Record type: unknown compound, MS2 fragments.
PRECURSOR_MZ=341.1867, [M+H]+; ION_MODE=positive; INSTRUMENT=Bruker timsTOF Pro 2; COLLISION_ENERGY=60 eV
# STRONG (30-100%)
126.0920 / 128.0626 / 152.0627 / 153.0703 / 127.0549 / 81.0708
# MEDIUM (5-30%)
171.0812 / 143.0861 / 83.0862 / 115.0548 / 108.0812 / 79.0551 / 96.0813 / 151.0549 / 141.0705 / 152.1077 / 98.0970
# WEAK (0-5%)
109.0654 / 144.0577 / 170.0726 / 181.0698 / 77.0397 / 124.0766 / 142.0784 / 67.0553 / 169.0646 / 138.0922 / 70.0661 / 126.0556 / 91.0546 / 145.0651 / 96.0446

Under [M+H]+, neutral M equals 341.1867 - 1.0073 = 340.1794 Da.
How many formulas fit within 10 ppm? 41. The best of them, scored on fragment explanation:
C20H24N2O3 +2.1 ppm, 88%
C14H25N6O2P +5.2 ppm, 72%
C13H21FN8O2 +6.7 ppm, 79%
C15H22F2N6O -8.5 ppm, 88%
Result: C20H24N2O3 (+2.1 ppm, RDBE 10). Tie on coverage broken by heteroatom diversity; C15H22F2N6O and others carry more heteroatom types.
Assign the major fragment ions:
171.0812 C12H11O+, loss of C8H14N2O2
153.0703 C12H9+, loss of C8H16N2O3
152.0627 C12H8+, loss of C8H17N2O3
143.0861 C11H11+, loss of C9H14N2O3
128.0626 C10H8+, loss of C10H17N2O3
127.0549 C10H7+, loss of C10H18N2O3
126.0920 C7H12NO+, loss of C13H13NO2
83.0862 C6H11+, loss of C14H14N2O3
81.0708 C6H9+, loss of C14H16N2O3
Explained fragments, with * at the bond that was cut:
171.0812 *C(C)Oc1cccc2ccccc12
128.0626 *c1cccc2ccccc12
127.0549 *c1cccc2ccccc12
126.0920 *C1CCCC(C(N)=O)C1
Everything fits CC(Oc1cccc2ccccc12)C(=O)NC1CCCC(C(N)=O)C1, a C20H24N2O3 molecule.
